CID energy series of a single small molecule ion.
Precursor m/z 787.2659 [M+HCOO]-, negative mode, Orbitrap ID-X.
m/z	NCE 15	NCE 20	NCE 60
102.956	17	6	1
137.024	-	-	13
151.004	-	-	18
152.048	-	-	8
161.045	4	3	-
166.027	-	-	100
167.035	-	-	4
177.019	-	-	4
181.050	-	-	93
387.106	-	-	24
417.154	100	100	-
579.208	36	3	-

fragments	579.208 C28H35O13-, 417.154 C22H25O8-, 181.050 C9H9O4-
formula	C34H46O18
np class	Shikimates and Phenylpropanoids > Lignans
smiles	COc1cc(C2OCC3C(c4cc(OC)c(OC5OC(CO)C(O)C(O)C5O)c(OC)c4)OCC23)cc(OC)c1OC1OC(CO)C(O)C(O)C1O
name	Liriodendrin
